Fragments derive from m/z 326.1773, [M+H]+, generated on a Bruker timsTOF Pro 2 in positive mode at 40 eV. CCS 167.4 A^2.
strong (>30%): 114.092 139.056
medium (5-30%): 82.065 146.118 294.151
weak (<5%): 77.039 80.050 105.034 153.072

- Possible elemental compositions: C17H24FNO4 (+3.3 ppm), C10H27N7OS2 (-5.6 ppm), C12H25ClFN5O2 (+6.0 ppm), C11H25FN5O3P (+6.5 ppm), C15H24ClN5O (+9.5 ppm); 27 CHNOPSFCl formulas within 10 ppm
- Molecular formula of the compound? C17H24FNO4
- Deduced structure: COCC1CC(OC)CN1C(=O)CCc1ccc(OC)c(F)c1
- Name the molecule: 3-(3-fluoro-4-methoxyphenyl)-1-[(2S,4S)-4-methoxy-2-(methoxymethyl)pyrrolidin-1-yl]propan-1-one
